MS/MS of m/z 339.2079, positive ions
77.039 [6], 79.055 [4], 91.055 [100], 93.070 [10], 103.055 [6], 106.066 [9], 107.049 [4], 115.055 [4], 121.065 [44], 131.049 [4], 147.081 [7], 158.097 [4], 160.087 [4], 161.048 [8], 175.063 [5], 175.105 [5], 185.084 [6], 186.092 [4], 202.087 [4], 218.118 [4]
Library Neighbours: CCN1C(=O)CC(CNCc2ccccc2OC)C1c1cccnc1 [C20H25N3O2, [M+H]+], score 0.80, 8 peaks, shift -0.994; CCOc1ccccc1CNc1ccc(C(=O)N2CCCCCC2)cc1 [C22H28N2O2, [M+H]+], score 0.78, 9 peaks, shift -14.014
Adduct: [M+H]+
Candidate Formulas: C15H32Cl2N4 (+0.7 ppm), C21H26N2O2 (+3.5 ppm), C10H26N8O5 (-5.9 ppm), C14H23FN8O (+8.1 ppm), C26H26 (-8.4 ppm); 28 CHNOPSFCl formulas within 10 ppm
Formula: C21H26N2O2
Smiles: COc1ccccc1CC1CCCN1C(=O)CC(N)c1ccccc1
Instrument: Bruker timsTOF Pro 2
Collision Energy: 60 eV
Ccs: 178.6
